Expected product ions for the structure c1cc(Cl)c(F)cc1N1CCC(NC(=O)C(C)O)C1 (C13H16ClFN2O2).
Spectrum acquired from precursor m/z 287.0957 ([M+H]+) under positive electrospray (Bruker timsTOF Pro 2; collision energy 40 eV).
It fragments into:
128.991: 0.09
135.048: 0.09
148.056: 0.12
156.001: 0.50
158.017: 0.16
162.071: 0.08
163.079: 0.11
196.033: 0.14
198.048: 1.00
CCS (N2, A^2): 162.8
